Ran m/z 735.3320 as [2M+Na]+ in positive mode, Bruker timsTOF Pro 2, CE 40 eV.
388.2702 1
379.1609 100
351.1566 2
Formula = C16H20N8O2
Rdbe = 11
